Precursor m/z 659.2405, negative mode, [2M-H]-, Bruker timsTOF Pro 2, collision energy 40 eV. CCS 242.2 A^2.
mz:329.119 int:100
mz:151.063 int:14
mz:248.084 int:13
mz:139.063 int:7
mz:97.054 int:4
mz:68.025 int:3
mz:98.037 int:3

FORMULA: C15H15FN6O2
PRECURSOR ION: C30H29F2N12O4-
SMILES: O=C(CCCc1nc(-c2ccc(F)cc2)no1)NCc1c[nH]nn1
